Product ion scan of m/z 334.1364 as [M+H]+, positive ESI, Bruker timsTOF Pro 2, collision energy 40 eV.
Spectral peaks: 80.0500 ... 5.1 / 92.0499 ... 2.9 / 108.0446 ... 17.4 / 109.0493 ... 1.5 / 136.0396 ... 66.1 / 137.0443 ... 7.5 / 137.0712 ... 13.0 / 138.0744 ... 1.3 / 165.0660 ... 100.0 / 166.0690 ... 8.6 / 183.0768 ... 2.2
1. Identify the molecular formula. C17H17F2N3O2
2. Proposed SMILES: Cc1nn(C)c(=O)c(C(=O)N2CCCc3cc(F)c(F)cc32)c1C
